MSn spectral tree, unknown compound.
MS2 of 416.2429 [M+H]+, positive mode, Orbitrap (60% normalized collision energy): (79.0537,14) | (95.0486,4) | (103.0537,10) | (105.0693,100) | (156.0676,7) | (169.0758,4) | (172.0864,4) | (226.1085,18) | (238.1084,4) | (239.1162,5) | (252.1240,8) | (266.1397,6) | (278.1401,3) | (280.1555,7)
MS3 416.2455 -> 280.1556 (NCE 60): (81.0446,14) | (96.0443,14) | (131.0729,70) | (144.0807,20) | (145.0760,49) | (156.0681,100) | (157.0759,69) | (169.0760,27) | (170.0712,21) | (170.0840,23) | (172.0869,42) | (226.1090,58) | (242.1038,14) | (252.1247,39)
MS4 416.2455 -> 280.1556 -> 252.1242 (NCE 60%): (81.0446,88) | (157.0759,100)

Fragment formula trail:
C25H30N5O+ -(C9H12O)-> C16H18N5+ -(C2H4)-> C14H14N5+
formula	C25H29N5O
smiles	C(OC)C1CCN(c2nnc(-c3cn(C)c4ccccc34)n2CCc2ccccc2)C1
